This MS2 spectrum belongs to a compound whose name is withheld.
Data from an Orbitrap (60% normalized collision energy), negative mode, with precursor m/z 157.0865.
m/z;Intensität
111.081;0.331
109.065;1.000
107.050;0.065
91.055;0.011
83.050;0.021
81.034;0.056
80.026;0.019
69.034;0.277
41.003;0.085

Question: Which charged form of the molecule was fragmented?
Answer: [M-H]-
Question: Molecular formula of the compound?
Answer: C8H14O3
Question: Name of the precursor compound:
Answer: 1-hydroxy-4-methylcyclohexane-1-carboxylic acid
Question: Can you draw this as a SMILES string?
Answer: CC1CCC(O)(C(=O)O)CC1
